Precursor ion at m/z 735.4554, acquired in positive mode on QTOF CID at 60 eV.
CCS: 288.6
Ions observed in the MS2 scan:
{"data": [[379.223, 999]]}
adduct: [2M+Na]+
neutral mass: 356.2325
formula: C19H28N6O
fragments: 379.223 C19H28N6NaO+
